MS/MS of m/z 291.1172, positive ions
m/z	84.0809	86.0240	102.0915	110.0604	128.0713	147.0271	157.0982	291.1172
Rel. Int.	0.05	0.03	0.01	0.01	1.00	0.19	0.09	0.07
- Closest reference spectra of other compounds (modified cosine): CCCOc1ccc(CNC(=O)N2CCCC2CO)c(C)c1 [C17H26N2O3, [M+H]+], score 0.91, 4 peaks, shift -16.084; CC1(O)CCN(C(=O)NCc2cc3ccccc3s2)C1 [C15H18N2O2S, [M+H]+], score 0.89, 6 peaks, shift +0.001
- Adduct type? [M+H]+
- Formula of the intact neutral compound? C15H18N2O2S
- Give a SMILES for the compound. CC1CC(O)CN1C(=O)NCc1cc2ccccc2s1
- Instrument: Bruker timsTOF Pro 2
- Energy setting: 20 eV
- CCS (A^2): 169.0
